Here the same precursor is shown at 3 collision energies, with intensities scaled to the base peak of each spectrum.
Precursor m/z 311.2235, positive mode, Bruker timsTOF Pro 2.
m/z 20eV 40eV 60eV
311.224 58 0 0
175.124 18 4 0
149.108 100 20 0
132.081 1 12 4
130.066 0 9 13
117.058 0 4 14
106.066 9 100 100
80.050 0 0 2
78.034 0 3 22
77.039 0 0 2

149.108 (C9H13N2+) dominates at low energy and 106.066 (C7H8N+) at high energy.
Adduct	[M+H]+
Fragments	175.124 C11H15N2+, 149.108 C9H13N2+, 132.081 C9H10N+, 130.066 C9H8N+, 117.058 C8H7N+, 106.066 C7H8N+, 78.034 C5H4N+
Formula	C19H26N4
Smiles	CC(c1ccccn1)N(C)CC1CCN(C)C1c1cccnc1
Name	methyl({[(2R,3S)-1-methyl-2-(pyridin-3-yl)pyrrolidin-3-yl]methyl})[1-(pyridin-2-yl)ethyl]amine
